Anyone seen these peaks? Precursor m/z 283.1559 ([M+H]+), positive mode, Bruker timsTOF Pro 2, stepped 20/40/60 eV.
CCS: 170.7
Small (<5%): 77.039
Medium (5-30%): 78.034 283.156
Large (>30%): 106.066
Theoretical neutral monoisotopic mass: 282.1481
Ion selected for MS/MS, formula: C16H19N4O+
Loss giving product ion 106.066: C9H11N3O
Based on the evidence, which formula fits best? C16H18N4O
Hydrogen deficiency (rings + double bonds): 10
Q: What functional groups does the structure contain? nitrile; pyridine
Structure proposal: CCc1nn(CCc2ccccn2)c(=O)c(C#N)c1CC
